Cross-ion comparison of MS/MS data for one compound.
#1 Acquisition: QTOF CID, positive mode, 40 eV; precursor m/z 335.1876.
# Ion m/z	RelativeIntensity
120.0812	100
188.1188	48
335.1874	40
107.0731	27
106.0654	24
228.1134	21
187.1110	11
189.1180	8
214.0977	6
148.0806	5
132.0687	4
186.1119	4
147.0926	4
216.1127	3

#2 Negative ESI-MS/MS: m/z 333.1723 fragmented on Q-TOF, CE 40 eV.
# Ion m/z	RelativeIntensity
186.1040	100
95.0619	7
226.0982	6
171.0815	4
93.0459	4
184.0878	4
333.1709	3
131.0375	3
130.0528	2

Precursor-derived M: 334.1803 from 335.1876 as [M+H]+; 334.1796 from 333.1723 as [M-H]-.
FORMULA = C20H22N4O
FRAGMENTS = from the [M-H]- precursor, 226.0982 C13H12N3O-, 186.1040 C11H12N3-, 184.0878 C11H10N3-, 95.0619 C5H7N2-, 93.0459 C5H5N2-
SMILES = Cc1cc(C)n(-c2cccc(NC(=O)CC(C)c3ccncc3)c2)n1
